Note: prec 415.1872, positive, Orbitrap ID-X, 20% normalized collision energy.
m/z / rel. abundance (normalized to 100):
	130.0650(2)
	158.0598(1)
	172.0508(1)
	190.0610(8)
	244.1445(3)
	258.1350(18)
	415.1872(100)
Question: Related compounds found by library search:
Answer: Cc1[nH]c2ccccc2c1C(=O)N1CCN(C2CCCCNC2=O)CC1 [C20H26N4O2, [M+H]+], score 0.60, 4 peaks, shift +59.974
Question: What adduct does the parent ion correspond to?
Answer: [M+H]+
Question: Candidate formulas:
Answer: C23H22N6O2 (-1.2 ppm), C18H25F3N6S (-3.4 ppm), C16H27FN8S2 (+3.6 ppm), C22H26F4O3 (-4.5 ppm); 66 CHNOPSFCl formulas within 5 ppm
Question: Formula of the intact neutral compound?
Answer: C23H22N6O2
Question: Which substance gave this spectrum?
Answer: 2-(1H-INDOL-3-YL)-1-{4-[5-(PYRIDIN-4-YL)-1H-PYRAZOLE-3-CARBONYL]PIPERAZIN-1-YL}ETHAN-1-ONE
Question: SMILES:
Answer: O=C(Cc1c[nH]c2ccccc12)N1CCN(C(=O)c2cc(-c3ccncc3)n[nH]2)CC1
